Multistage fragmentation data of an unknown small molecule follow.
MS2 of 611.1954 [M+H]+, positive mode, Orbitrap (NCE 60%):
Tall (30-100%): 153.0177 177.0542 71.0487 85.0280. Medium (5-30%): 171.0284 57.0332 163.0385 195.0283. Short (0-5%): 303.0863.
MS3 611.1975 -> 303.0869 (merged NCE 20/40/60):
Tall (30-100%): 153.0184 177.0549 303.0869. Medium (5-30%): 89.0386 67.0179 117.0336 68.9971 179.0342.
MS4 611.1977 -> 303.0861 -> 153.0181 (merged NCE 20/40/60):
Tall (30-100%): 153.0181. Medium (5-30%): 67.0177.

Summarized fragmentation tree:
C28H35O15+ -(C12H20O9)-> C16H15O6+ -(C9H10O2)-> C7H5O4+
Question: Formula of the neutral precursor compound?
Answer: C28H34O15
Question: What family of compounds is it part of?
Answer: Flavonoids / Flavonoid glycosides
Question: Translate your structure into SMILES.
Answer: COc1ccc(C2CC(=O)c3c(O)cc(OC4OC(COC5OC(C)C(O)C(O)C5O)C(O)C(O)C4O)cc3O2)cc1O
Question: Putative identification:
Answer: hesperidin
Question: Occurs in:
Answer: Citrus reticulata, Citrus deliciosa, Citrus unshiu, Citrus maxima and 54 more
